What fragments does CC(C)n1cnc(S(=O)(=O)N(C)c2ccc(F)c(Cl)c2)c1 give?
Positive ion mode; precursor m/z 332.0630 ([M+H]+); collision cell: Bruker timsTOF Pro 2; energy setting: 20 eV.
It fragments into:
      Mass          I
   332.064         65
   290.017          2
   191.049          3
   175.054          6
   173.039         49
   159.025        100
   158.018          4
   111.092         10
